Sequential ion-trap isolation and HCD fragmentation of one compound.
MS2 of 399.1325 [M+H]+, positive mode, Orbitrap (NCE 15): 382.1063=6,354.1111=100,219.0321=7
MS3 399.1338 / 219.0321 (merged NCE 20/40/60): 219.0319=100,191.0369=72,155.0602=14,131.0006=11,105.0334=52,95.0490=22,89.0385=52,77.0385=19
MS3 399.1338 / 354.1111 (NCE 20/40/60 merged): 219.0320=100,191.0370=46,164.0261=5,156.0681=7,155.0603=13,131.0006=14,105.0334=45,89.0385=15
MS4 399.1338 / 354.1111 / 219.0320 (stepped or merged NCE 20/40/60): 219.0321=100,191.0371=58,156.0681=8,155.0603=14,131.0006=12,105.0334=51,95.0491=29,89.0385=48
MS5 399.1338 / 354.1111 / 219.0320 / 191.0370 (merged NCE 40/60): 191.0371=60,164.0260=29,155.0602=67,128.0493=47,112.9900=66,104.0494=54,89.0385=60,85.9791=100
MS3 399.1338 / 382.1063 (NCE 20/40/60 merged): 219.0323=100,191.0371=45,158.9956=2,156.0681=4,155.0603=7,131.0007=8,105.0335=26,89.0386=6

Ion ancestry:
C19H20ClN6O2+, minus C8H12N4O gives C11H8ClN2O+
C19H20ClN6O2+, minus CH3NO gives C18H17ClN5O+, minus C7H9N3 gives C11H8ClN2O+, minus CO gives C10H8ClN2+
C19H20ClN6O2+, minus H3N gives C19H17ClN5O2+
{"formula": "C19H19ClN6O2", "smiles": "Cn1ncc2c1CCN(C(=O)c1ccc(Cn3cc(Cl)cn3)cc1)C2C(N)=O"}
